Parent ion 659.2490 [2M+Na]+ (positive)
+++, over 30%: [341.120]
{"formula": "C13H17F3N4O2", "instrument": "Bruker timsTOF Pro 2", "collision_energy": "40 eV", "ccs": "246.6"}
